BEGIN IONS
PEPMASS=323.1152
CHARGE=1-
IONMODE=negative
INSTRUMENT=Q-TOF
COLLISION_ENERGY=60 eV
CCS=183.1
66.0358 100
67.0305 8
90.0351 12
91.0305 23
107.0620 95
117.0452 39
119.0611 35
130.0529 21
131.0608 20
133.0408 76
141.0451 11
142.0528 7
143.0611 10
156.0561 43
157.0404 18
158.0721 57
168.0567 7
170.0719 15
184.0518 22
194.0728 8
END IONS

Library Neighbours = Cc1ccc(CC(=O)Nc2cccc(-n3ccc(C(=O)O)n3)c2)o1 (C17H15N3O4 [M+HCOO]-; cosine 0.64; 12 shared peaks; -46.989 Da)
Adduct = [M-H]-
Candidate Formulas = C17H16N4O3 (+0.7 ppm), C14H25FO3S2 (-1.4 ppm), C10H13FN10O2 (+5.5 ppm), C9H21ClN8OS (-7.0 ppm); 51 CHNOPSFCl formulas within 10 ppm
Formula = C17H16N4O3
Smiles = O=C(CCn1cccc1)Nc1cccc(-n2ccc(C(=O)O)n2)c1
